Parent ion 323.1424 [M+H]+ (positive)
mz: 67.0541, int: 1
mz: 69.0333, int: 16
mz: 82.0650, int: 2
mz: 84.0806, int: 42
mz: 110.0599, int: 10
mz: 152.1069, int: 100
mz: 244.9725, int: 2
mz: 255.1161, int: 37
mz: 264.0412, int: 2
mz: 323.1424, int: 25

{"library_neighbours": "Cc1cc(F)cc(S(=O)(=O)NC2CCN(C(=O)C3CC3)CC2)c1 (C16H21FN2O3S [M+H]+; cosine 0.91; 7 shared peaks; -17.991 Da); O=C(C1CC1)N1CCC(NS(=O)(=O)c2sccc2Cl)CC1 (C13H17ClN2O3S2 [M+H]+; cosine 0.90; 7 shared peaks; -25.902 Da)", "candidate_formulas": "C16H22N2O3S (0.0 ppm), C14H24F2N2S2 (+0.7 ppm), C14H24FO5P (+1.8 ppm), C11H22F4N2O2S (+4.1 ppm), C18H23ClO3 (+4.8 ppm); 21 CHNOPSFCl formulas within 5 ppm", "formula": "C16H22N2O3S", "diagnostic_ions": "84.0806 = tetrahydropyridinium (piperidine type)", "smiles": "Cc1ccccc1S(=O)(=O)NC1CCN(C(=O)C2CC2)CC1", "instrument": "Orbitrap ID-X", "collision_energy": "20% (normalized)"}
